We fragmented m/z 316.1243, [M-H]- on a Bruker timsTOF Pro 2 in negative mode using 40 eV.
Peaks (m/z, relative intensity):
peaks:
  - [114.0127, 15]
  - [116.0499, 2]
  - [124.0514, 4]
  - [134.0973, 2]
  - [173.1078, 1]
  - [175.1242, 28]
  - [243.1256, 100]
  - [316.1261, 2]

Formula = C15H19N5OS
Smiles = Cc1nnc(NC(=O)N2Cc3ccccc3N(C)CC2C)s1
